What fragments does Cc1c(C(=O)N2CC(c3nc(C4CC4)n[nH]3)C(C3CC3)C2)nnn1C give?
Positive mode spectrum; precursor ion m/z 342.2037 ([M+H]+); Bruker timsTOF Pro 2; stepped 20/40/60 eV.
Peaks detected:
over 30%: [98.061 342.204]
5 to 30%: [96.045 174.101 188.117 190.135 217.146 283.156 286.203 314.198]
up to 5%: [97.077 110.072 136.088 148.088 219.161 229.145]
Collision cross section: 183.7
